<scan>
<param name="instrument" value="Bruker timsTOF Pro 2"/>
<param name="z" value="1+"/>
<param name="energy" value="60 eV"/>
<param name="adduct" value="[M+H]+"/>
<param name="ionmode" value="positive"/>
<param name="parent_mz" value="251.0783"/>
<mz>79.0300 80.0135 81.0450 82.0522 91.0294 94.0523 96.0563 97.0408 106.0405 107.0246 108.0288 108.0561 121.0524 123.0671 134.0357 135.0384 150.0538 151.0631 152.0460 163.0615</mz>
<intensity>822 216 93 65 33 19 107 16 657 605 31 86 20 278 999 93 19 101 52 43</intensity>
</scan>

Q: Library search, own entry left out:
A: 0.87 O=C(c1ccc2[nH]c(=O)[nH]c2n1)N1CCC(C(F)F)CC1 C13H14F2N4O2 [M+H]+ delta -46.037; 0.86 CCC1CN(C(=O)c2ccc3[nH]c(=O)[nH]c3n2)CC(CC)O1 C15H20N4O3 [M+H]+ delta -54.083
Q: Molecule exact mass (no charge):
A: 250.0702
Q: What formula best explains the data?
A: C10H10N4O4
Q: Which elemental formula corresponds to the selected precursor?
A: C10H11N4O4+
Q: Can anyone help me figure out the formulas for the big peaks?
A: 151.0631 C6H7N4O+; 134.0357 C6H4N3O+; 123.0671 C5H7N4+; 106.0405 C5H4N3+; 80.0135 C4H2NO+
Q: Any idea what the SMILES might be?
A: O=C(O)CCC(=O)Nc1ccc2[nH]c(=O)[nH]c2n1
Q: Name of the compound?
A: 3-({2-oxo-1H,2H,3H-imidazo[4,5-b]pyridin-5-yl}carbamoyl)propanoic acid
